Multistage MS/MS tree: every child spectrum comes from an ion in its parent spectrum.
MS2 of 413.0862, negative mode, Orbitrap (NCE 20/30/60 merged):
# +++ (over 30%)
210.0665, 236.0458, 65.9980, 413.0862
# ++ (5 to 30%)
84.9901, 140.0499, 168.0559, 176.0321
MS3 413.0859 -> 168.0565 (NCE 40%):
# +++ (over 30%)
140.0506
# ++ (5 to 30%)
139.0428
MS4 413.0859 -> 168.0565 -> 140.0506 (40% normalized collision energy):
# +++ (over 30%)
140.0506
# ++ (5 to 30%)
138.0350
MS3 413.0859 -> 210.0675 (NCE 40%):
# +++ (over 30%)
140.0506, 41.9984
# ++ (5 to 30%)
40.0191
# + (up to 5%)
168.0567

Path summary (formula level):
C20H12F3N4O3- -(C10H6F3NO3)-> C10H6N3- -(N2)-> C10H6N-
C20H12F3N4O3- -(C8H4F3NO2)-> C12H8N3O-
ADDUCT: [M-H]-
FORMULA: C20H13F3N4O3
SMILES: O=C(Cc1nnc(-c2ccc3ncccc3c2)o1)Nc1ccc(OC(F)(F)F)cc1
